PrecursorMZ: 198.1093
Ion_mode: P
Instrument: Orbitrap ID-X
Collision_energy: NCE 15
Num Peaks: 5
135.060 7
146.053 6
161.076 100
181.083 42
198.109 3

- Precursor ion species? [M+H]+
- Possible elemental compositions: C11H13F2N (+2.1 ppm), C6H11N7O (-2.5 ppm), C8H14F3NO (-3.7 ppm), C5H15N3O5 (+4.3 ppm)
- Write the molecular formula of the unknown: C11H13F2N
- Write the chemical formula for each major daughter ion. 181.083 C11H11F2+; 161.076 C11H10F+; 146.053 C10H7F+
- Neutral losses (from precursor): H3N (ammonia) to 181.083
- Which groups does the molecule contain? primary amine; benzene ring; aryl fluoride
- Predicted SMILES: NCC(=CF)CCc1ccc(F)cc1
- Identified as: Mofegiline
